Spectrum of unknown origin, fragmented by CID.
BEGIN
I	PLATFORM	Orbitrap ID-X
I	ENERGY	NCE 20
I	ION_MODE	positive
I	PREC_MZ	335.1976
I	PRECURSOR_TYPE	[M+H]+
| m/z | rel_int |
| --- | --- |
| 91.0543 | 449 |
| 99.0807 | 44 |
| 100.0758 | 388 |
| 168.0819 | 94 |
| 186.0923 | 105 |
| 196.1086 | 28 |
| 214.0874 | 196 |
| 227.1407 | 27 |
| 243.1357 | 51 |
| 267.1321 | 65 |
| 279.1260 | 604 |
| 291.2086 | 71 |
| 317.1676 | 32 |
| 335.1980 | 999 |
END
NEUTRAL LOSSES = CO2 (carbon dioxide) to 291.2086; C7H8 (toluene) to 243.1357
FORMULA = C18H26N2O4
SMILES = O=C(OCc1ccccc1)N1CCCC(O)(CN2CCOCC2)C1
